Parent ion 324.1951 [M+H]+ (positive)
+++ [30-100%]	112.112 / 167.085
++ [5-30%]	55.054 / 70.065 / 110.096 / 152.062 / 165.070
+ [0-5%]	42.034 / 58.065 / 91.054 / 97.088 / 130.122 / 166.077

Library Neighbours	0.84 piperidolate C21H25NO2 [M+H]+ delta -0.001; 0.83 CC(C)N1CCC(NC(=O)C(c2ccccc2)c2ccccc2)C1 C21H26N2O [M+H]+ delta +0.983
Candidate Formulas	C21H25NO2 (-2.2 ppm), C14H22FN7O (+2.6 ppm), C13H27ClFN5O (-3.1 ppm), C14H25N7S (-4.3 ppm), C15H30ClNO4 (+4.6 ppm); 11 CHNOPSFCl formulas within 5 ppm
Formula	C21H25NO2
Fragments	167.085 C13H11+; 166.077 C13H10+; 165.070 C13H9+; 112.112 C7H14N+; 110.096 C7H12N+; 70.065 C4H8N+; 55.054 C4H7+
Diagnostic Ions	70.065 = pyrrolinium (proline/pyrrolidine immonium)
Groups	ester, tertiary amine, benzene ring, pyrrolidine
Smiles	CC(CN1CCCC1)OC(=O)C(c1ccccc1)c1ccccc1
Instrument	Orbitrap ID-X
Collision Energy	NCE 60
